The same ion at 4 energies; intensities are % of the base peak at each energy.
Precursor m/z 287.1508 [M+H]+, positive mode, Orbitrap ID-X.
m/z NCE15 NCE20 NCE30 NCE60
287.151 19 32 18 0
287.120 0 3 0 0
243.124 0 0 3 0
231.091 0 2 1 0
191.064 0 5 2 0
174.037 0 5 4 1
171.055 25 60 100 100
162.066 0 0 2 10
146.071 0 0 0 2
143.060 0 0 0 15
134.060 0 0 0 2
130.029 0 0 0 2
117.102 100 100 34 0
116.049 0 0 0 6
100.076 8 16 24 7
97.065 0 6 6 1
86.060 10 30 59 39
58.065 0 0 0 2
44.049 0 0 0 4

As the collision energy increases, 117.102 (C5H13N2O+) gives way to 171.055 (C10H7N2O+) as the dominant ion.
1. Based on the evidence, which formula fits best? C15H18N4O2
2. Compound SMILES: CC(=O)NCCN(C)C(=O)c1ccccc1-c1ncc[nH]1
